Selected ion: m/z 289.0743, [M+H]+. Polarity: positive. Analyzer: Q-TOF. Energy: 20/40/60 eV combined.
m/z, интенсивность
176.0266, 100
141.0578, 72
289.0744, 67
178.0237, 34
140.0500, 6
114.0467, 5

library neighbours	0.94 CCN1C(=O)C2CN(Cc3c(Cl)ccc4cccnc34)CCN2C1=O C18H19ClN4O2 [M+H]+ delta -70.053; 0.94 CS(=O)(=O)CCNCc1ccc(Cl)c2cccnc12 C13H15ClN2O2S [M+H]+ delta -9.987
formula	C15H13ClN2O2
fragments	176.0266 C10H7ClN+; 141.0578 C10H7N+; 140.0500 C10H6N+
smiles	CC1CC(=O)N(Cc2ccc(Cl)c3cccnc23)C1=O
name	1-[(5-chloroquinolin-8-yl)methyl]-3-methylpyrrolidine-2,5-dione
